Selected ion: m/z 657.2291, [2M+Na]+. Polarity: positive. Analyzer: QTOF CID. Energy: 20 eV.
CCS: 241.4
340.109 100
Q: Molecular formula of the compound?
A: C16H19N3O2S
